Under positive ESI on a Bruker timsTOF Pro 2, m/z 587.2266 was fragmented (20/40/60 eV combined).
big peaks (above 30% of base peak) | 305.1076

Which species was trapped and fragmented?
[2M+Na]+
What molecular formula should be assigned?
C14H16F2N2O2
Sum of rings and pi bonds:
7
